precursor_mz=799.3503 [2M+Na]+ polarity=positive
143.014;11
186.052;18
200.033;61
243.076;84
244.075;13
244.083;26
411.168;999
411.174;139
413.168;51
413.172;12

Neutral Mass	388.1787
Formula	C24H24N2O3
Rdbe	14
Smiles	C(c1ccccc1)(c1ccccc1)C(C)NC(=O)c1ccccc1OCC(N)=O
Name	2-(carbamoylmethoxy)-N-(1,1-diphenylpropan-2-yl)benzamide
Instrument	Bruker timsTOF Pro 2
Collision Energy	60 eV
